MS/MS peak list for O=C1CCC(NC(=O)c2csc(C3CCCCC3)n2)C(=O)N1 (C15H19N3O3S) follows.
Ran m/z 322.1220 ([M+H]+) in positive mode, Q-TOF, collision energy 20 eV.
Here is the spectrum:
322.122 (69), 304.112 (8), 294.127 (6), 277.101 (7), 213.087 (5), 212.075 (3), 211.091 (100), 196.061 (4), 194.064 (87)
CCS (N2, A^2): 181.8
